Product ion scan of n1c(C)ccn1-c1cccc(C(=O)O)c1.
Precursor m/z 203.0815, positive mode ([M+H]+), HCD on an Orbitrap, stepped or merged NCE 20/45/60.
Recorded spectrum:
m/z (Th) | rel_int | label
42.0337 | 50 | 
65.0383 | 117 | 
89.0382 | 40 | C7H5+
91.0539 | 223 | 
95.0488 | 38 | C6H7O+
103.0539 | 23 | 
116.0492 | 33 | 
117.0570 | 127 | 
118.0649 | 74 | 
130.0648 | 33 | 
132.0806 | 27 | 
134.0597 | 25 | 
157.0757 | 44 | C10H9N2+
159.0914 | 69 | C10H11N2+
185.0709 | 34 | C11H9N2O+
203.0813 | 1000 | C11H11N2O2+
